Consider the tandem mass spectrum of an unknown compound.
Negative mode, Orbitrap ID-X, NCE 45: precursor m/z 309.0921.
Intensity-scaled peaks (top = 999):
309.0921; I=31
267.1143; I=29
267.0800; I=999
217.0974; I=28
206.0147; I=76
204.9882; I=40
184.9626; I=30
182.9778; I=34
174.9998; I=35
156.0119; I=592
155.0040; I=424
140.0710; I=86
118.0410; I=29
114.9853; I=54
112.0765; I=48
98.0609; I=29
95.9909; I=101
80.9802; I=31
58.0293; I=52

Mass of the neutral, [M-H]- basis: 309.0921 + 1.0073 = 310.0994 Da
Considering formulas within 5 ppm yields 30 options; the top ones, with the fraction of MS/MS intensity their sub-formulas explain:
C11H19FN2O5S -1.6 ppm, 89%
C14H18N2O4S +2.1 ppm, 93%
C9H19ClN6O2S +4.8 ppm, 90%
Going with C14H18N2O4S here - most fragments fit it, +2.1 ppm off, RDBE 7.
So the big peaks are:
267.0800 C12H15N2O3S-, loss of ketene (C2H2O)
156.0119 C6H6NO2S-, loss of C8H11NO2
155.0040 C6H5NO2S-, loss of C8H12NO2
140.0710 C7H10NO2-, loss of C7H7NO2S
112.0765 C6H10NO-, loss of C8H7NO3S
95.9909 C4H2NS-, loss of C10H15NO4
58.0293 C2H4NO-, loss of C12H13NO3S
Here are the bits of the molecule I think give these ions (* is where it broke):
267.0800 *N1CCC(C)(C(=O)Nc2cc(C(=O)OC)cs2)C1
156.0119 *Nc1cc(C(=O)OC)cs1
155.0040 *Nc1cc(C(=O)OC)cs1
95.9909 *Nc1cc(*)cs1
Answer: C14H18N2O4S, COC(=O)c1csc(NC(=O)C2(C)CCN(C(C)=O)C2)c1
